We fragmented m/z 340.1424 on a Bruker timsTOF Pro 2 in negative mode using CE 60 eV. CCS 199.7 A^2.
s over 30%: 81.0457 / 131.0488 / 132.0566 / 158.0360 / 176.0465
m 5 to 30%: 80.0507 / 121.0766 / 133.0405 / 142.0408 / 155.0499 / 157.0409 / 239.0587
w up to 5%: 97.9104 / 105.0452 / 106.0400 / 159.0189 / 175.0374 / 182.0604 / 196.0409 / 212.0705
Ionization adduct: [M-H]-
Calc. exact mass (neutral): 341.1488
Ion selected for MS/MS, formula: C17H18N5O3-
Neutral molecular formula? C17H19N5O3
What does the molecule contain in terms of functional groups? amide, benzene ring, pyrazole
Elucidated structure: Cc1cc(C(=O)Nc2ccc(-c3noc(=O)[nH]3)cc2)nn1C(C)(C)C
